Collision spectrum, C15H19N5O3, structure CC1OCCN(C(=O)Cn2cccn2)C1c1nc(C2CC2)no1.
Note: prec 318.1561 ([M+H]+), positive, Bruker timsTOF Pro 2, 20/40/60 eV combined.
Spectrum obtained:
81.0453=77 C4H5N2+
84.0450=5 C4H6NO+
95.0610=9 C5H7N2+
98.0605=13 C5H8NO+
99.0682=12
100.0761=39 C5H10NO+
109.0401=11 C5H5N2O+
112.0762=30 C6H10NO+
140.0709=7 C7H10NO2+
208.1084=100 C10H14N3O2+
210.1240=11 C10H16N3O2+
220.1085=9 C11H14N3O2+
222.1237=5 C11H16N3O2+
250.1191=5 C12H16N3O3+
300.1454=5 C15H18N5O2+
318.1563=98 C15H20N5O3+
